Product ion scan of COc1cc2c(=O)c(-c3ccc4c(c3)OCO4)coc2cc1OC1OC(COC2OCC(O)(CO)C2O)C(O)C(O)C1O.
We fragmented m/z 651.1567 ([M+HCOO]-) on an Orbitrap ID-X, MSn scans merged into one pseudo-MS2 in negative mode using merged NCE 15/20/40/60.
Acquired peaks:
major, > 30 %: 311.0543 / 296.0307
moderate, 5–30 %: 268.0363 / 239.0340 / 293.0862 / 212.0472 / 211.0394 / 195.0446
minor, ≤ 5 %: 267.0285 / 184.0526 / 167.0501 / 89.0243
